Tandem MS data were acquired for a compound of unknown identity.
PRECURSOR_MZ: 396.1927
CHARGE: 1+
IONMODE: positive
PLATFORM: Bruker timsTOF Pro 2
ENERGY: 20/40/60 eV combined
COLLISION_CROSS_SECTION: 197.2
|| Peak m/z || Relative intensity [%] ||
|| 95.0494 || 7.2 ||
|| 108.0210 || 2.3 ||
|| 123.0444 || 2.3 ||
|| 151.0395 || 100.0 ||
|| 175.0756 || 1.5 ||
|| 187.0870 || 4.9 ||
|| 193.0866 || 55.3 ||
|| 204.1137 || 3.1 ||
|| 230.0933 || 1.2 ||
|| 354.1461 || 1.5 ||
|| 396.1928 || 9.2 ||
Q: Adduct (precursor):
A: [M+H]+
Q: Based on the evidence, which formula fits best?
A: C22H25N3O4
Q: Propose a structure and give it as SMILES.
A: COc1ccc(C(=O)NC(C)Cn2ncc3ccccc3c2=O)c(OC(C)C)c1
Q: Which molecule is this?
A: 4-methoxy-N-[1-(1-oxo-1,2-dihydrophthalazin-2-yl)propan-2-yl]-2-(propan-2-yloxy)benzamide
